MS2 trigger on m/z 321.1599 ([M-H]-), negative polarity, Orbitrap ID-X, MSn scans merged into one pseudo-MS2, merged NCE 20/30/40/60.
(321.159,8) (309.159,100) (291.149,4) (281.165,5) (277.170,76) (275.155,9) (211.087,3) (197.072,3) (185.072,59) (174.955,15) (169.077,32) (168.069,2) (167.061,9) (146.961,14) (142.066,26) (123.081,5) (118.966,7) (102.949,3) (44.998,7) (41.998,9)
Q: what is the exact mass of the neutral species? 322.1681. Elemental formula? C20H22N2O2. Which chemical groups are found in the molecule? carboxylic acid, tertiary amine, benzene ring, indole, piperidine. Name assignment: Apovincaminic acid. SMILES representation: c1ccc2c(c1)c1c3n2C(C(=O)O)=CC2(CC)CCCN(CC1)C32.
